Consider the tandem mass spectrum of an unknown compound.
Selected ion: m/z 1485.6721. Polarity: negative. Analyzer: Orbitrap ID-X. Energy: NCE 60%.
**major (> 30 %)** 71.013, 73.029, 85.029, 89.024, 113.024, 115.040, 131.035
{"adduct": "[M+HCOO]-", "neutral_mass": "1440.6773", "precursor_ion": "C68H109O35-", "fragments": "131.035 C5H7O4-, 115.040 C5H7O3-, 113.024 C5H5O3-, 85.029 C4H5O2-, 71.013 C3H3O2-", "diagnostic_ions": "113.024 = hexuronic-acid or hexose ring fragment", "formula": "C67H108O33", "rdbe": "14", "class": "Prenol lipids / Terpene glycosides", "np_class": "Terpenoids; Triterpenoids", "groups": "ester; alcohol; glycoside", "smiles": "CC1OC(OC2C(OC(=O)C34CCC(C)(C)CC3C3=CCC5C6(C)CCC(OC7OC(COC8OCC(O)C(O)C8O)C(O)C(O)C7O)C(C)(C)C6CCC5(C)C3(C)CC4O)OCC(O)C2O)C(O)C(OC2OCC(O)(CO)C2O)C1OC1OCC(O)C(OC2OCC(O)C(O)C2O)C1O", "name": "Astersaponin B"}
